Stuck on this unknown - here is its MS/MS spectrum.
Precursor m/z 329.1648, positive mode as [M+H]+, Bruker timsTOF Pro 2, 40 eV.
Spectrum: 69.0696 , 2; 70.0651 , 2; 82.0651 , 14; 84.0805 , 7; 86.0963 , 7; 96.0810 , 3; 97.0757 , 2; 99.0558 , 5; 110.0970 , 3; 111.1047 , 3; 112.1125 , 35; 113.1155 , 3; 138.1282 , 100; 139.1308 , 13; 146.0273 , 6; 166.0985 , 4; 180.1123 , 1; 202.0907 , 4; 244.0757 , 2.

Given [M+H]+, one obtains M = 329.1648 - 1.0073 = 328.1575 Da.
Formula: C14H24N4O3S, +1.9 ppm, RDBE 5 (one of 42 candidates at 10 ppm).
Working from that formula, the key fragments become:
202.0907 C9H16NO2S+, loss of C5H9N3O
166.0985 C8H12N3O+, loss of C6H13NO2S
146.0273 C5H8NO2S+, loss of C9H17N3O
138.1282 C9H16N+, loss of C5H9N3O3S
112.1125 C7H14N+, loss of C7H11N3O3S
99.0558 C4H7N2O+, loss of C10H18N2O2S
86.0963 C5H12N+, loss of C9H13N3O3S
84.0805 C5H10N+, loss of C9H15N3O3S; tetrahydropyridinium (piperidine type)
82.0651 C5H8N+, loss of C9H17N3O3S
Substructure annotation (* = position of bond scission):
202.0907 *C1CS(=O)(=O)CC1N1CCCCC1
146.0273 *CNC1CS(=O)(=O)CC1*
112.1125 *CC(*)N1CCCCC1
99.0558 *c1nc(CC)no1
Compound: CCc1noc(CNC2CS(=O)(=O)CC2N2CCCCC2)n1; Formula: C14H24N4O3S
